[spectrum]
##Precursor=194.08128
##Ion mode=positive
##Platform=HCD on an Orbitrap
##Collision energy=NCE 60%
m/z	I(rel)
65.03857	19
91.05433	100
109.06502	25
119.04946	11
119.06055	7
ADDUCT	[M+H]+
FRAGMENTS	119.04946 C8H7O+, 91.05433 C7H7+
FORMULA	C10H11NO3
GROUPS	carboxylic acid; amide; benzene ring
NAME	3-Methylhippuric acid
SMILES	Cc1cccc(C(=O)NCC(=O)O)c1
